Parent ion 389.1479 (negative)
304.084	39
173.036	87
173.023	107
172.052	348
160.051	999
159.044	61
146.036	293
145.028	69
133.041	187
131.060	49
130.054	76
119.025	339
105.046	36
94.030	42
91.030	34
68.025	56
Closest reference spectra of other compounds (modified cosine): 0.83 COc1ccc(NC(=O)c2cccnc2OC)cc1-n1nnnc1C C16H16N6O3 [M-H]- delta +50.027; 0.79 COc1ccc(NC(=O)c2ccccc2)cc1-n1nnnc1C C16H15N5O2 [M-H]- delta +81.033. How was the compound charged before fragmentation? [M-H]-. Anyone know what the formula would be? C19H18N8O2. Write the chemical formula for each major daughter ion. 304.084 C16H10N5O2-; 172.052 C9H6N3O-; 160.051 C8H6N3O-; 68.025 C2H2N3-. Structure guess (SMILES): COc1ccc(NC(=O)c2ccc(-n3cncn3)cc2C)cc1-n1nnnc1C. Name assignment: N-[4-methoxy-3-(5-methyl-1H-1,2,3,4-tetrazol-1-yl)phenyl]-2-methyl-4-(1H-1,2,4-triazol-1-yl)benzamide. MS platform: Bruker timsTOF Pro 2. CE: 60 eV. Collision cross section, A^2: 202.3.
